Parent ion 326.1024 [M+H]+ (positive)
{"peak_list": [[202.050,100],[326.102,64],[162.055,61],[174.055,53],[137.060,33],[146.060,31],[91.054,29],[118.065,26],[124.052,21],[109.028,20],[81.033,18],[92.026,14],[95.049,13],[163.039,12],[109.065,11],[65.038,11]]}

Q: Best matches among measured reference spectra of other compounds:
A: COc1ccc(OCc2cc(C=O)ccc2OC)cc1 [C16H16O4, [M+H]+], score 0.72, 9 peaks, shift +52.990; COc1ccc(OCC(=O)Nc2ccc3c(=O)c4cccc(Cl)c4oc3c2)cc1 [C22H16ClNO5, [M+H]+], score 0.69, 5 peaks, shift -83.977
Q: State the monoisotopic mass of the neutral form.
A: 325.0950
Q: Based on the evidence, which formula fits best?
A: C18H15NO5
Q: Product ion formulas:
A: 202.050 C11H8NO3+; 174.055 C10H8NO2+; 162.055 C9H8NO2+; 146.060 C9H8NO+; 137.060 C8H9O2+; 124.052 C7H8O2+; 118.065 C8H8N+; 91.054 C7H7+
Q: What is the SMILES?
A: O(C)c1ccc(OCC(=O)Nc2cc(=O)oc3ccccc23)cc1
Q: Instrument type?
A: Orbitrap ID-X, MSn scans merged into one pseudo-MS2
Q: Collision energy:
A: stepped or merged NCE 20/30/40/60
